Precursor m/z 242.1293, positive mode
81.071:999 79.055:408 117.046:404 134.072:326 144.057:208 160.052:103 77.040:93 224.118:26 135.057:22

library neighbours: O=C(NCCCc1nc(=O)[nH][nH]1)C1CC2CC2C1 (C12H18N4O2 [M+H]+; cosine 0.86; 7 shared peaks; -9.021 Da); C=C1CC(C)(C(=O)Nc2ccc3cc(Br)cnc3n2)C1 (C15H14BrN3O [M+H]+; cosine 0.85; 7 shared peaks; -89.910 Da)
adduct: [M+H]+
formula: C14H15N3O
fragments: 160.052 C8H6N3O+; 144.057 C8H6N3+; 134.072 C7H8N3+; 117.046 C7H5N2+; 81.071 C6H9+; 79.055 C6H7+; 77.040 C6H5+
groups: amide, pyridine
smiles: CC1(C(=O)Nc2nccc3cc[nH]c23)CC=CC1
instrument: Bruker timsTOF Pro 2
collision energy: 40 eV
ccs: 154.8
